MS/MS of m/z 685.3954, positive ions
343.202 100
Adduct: [2M+H]+
Neutral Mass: 342.1943
Formula: C20H26N2O3
Instrument: Bruker timsTOF Pro 2
Collision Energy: 40 eV
Ccs: 276.3
